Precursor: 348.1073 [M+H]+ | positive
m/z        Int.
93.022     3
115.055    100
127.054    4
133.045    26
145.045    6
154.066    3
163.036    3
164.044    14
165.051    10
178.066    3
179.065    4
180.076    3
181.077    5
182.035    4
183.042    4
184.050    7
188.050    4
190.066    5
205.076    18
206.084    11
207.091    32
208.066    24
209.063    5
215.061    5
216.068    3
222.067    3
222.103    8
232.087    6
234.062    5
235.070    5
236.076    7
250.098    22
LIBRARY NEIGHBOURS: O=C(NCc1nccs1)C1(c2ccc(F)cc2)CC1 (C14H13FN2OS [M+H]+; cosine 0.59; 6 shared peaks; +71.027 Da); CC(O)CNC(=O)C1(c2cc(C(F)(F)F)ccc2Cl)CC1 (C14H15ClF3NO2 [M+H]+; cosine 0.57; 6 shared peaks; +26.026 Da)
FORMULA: C16H12F3N5O
FRAGMENTS: 183.042 C10H6F3+, 165.051 C10H7F2+, 145.045 C10H6F+, 115.055 C9H7+
SMILES: O=C(NC1(C(F)(F)F)CCc2ccccc21)c1ccn2nnnc2c1
INSTRUMENT: Bruker timsTOF Pro 2
COLLISION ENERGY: 60 eV
CCS: 180.8
